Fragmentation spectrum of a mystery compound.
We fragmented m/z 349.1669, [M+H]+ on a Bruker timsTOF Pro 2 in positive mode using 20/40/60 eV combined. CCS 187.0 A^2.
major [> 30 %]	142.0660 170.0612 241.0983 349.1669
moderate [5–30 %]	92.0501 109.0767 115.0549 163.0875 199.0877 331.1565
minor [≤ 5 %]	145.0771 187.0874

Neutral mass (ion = [M+H]+): 349.1669 - 1.0073 = 348.1596 Da.
Considering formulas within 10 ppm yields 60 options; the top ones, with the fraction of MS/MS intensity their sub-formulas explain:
C17H21FN4O3 -0.4 ppm, 98%
C18H25N2O3P -1.9 ppm, 98%
C20H20N4O2 +2.9 ppm, 100%
Looks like C20H20N4O2 is the answer: fragments fit, +2.9 ppm, RDBE 13.
Interpreting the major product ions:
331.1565 C20H19N4O+, loss of water (H2O)
241.0983 C14H13N2O2+, loss of C6H8N2
199.0877 C12H11N2O+, loss of C8H10N2O
170.0612 C11H8NO+, loss of C9H13N3O
163.0875 C9H11N2O+, loss of C11H10N2O
145.0771 C9H9N2+, loss of C11H12N2O2
142.0660 C10H8N+, loss of C10H13N3O2
109.0767 C6H9N2+, loss of C14H12N2O2
92.0501 C6H6N+, loss of C14H15N3O2
Substructures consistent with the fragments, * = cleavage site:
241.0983 *C(=O)CCNC(=O)c1ccc2nc(C)ccc2c1
199.0877 *CNC(=O)c1ccc2nc(C)ccc2c1
170.0612 *C(=O)c1ccc2nc(C)ccc2c1
163.0875 *CCC(=O)NCc1ccccn1
ID: Cc1ccc2cc(C(=O)NCCC(=O)NCc3ccccn3)ccc2n1  FORMULA: C20H20N4O2
